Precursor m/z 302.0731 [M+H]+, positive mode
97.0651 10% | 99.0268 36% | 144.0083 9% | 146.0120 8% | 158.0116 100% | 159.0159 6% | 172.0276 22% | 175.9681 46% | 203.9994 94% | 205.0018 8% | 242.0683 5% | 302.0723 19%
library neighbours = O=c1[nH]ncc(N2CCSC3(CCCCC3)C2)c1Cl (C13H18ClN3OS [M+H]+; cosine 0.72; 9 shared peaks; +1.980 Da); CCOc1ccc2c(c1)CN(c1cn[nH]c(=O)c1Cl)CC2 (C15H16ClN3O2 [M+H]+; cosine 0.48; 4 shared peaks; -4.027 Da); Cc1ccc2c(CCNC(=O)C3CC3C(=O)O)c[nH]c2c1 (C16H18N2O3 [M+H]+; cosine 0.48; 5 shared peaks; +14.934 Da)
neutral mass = 301.0652
candidate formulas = C12H16ClN3O2S (+2.2 ppm), C10H21ClNO3PS (-3.3 ppm), C10H12FN5O3S (+4.4 ppm), C13H11N5O2S (+8.2 ppm), C7H14ClF2N7S (-9.9 ppm); 51 CHNOPSFCl formulas within 10 ppm
formula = C12H16ClN3O2S
groups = thioether, aryl chloride
smiles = C1CC2(CCO1)CN(c1cn[nH]c(=O)c1Cl)CCS2
instrument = Bruker timsTOF Pro 2
collision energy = 40 eV
ccs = 255.2
